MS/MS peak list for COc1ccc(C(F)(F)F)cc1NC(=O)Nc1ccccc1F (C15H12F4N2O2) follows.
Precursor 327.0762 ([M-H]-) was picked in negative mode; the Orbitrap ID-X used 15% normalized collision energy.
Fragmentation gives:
peak 110.0405 / 54 C6H5FN-
peak 175.0242 / 10
peak 190.0475 / 100
peak 327.0753 / 11 C15H11F4N2O2-
